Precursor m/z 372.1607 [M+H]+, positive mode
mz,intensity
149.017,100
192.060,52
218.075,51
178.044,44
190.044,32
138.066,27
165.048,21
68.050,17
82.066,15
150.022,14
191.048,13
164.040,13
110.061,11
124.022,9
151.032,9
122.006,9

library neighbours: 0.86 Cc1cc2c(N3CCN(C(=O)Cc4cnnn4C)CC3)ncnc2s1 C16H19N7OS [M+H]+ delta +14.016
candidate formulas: C17H21N7OS (+1.6 ppm), C14H19F6N5 (-2.8 ppm), C16H31ClFNOS2 (+3.9 ppm), C12H21F4N7S (+5.1 ppm), C13H24ClF6N3 (-7.7 ppm); 74 CHNOPSFCl formulas within 10 ppm
formula: C17H21N7OS
fragments: 218.075 C11H12N3S+; 192.060 C9H10N3S+; 190.044 C9H8N3S+; 178.044 C8H8N3S+; 149.017 C7H5N2S+
groups: amide; piperazine; thiophene; pyrimidine
smiles: Cc1cc2c(N3CCN(C(=O)CCc4cn(C)nn4)CC3)ncnc2s1
instrument: Bruker timsTOF Pro 2
collision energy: 60 eV
ccs: 177.0
